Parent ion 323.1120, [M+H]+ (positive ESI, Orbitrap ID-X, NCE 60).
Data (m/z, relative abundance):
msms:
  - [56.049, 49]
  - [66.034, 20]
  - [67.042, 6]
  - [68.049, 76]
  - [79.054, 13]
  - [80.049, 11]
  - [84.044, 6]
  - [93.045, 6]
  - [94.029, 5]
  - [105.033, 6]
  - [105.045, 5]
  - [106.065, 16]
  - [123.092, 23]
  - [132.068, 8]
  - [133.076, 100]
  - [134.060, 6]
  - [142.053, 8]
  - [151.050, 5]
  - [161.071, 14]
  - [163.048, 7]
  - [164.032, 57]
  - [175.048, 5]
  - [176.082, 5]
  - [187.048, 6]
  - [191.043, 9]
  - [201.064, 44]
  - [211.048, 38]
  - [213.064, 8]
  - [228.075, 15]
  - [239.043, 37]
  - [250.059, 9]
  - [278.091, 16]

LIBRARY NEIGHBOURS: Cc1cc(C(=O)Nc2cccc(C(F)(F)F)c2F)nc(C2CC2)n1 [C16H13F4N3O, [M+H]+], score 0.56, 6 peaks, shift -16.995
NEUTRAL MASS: 322.1041
FORMULA: C15H13F3N4O
FRAGMENTS: 163.048 C6H6F3N2+, 161.071 C9H9N2O+, 142.053 C9H6N2+, 133.076 C8H9N2+, 132.068 C8H8N2+, 123.092 C7H11N2+, 93.045 C5H5N2+, 80.049 C5H6N+
SMILES: O=c1[nH]c(C2CC2)nc2c1CN(c1ccc(C(F)(F)F)cn1)C2
